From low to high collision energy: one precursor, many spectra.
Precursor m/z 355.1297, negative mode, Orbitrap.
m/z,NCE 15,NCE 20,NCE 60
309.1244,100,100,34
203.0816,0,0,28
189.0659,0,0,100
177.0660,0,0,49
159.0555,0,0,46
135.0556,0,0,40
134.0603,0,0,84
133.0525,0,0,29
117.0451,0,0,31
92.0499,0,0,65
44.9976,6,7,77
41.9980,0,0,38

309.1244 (C18H17N2O3-) is most intense at low collision energy but is overtaken by 189.0659 (C10H9N2O2-) at high collision energy.
Adduct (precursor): [M+HCOO]-. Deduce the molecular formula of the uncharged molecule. C18H18N2O3. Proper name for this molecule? N-[(2,3-dihydro-1-benzofuran-3-yl)methyl]-4-acetamidobenzamide. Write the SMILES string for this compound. CC(=O)Nc1ccc(C(=O)NCC2COc3ccccc32)cc1.
